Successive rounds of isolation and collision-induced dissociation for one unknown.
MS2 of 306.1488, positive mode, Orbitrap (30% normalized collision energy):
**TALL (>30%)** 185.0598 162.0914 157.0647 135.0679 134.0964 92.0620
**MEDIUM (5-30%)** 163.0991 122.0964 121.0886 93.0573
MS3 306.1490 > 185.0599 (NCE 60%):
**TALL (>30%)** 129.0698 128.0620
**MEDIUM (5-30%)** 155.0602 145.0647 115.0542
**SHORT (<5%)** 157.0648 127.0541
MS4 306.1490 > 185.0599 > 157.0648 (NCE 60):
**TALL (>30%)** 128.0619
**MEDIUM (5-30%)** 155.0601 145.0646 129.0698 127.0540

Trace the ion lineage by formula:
C20H20NO2+ -(C8H11N)-> C12H9O2+ -(CO)-> C11H9O+
ADDUCT	[M+H]+
FORMULA	C20H19NO2
SMILES	CCN(C(=O)COc1cccc2ccccc12)c1ccccc1
